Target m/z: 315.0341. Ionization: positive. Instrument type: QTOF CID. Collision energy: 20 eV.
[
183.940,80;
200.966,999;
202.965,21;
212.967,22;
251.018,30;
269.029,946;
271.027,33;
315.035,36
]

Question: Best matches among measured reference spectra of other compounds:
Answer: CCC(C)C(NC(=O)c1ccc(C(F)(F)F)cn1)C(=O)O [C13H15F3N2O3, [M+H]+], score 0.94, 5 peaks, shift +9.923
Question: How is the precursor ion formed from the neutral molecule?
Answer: [M+H]+
Question: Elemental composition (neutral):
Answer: C12H15BrN2O3
Question: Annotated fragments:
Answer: 269.029 C11H14BrN2O+; 251.018 C11H12BrN2+; 200.966 C6H6BrN2O+; 183.940 C6H3BrNO+
Question: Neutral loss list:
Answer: CH2O2 (formic acid (or H2O + CO)) to 269.029
Question: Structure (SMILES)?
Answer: CCC(C)C(NC(=O)c1ccc(Br)cn1)C(=O)O
